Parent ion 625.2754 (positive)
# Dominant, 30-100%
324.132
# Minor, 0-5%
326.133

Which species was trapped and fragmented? [2M+Na]+. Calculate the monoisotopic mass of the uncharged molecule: 301.1426. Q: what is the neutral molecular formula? C16H19N3O3. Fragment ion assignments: 324.132 C16H19N3NaO3+. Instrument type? Bruker timsTOF Pro 2. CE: 40 eV. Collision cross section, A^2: 244.6.
